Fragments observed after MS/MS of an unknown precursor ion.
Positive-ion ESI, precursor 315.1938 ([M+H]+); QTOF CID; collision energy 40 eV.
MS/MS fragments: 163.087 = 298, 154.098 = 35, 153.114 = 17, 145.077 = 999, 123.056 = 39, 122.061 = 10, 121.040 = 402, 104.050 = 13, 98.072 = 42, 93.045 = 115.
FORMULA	C16H22N6O
NAME	3-[3-(3,5-dimethyl-1H-1,2,4-triazol-1-yl)azetidine-1-carbonyl]-N-(propan-2-yl)pyridin-2-amine
SMILES	c1(C)nc(C)n(C2CN(C(=O)c3cccnc3NC(C)C)C2)n1
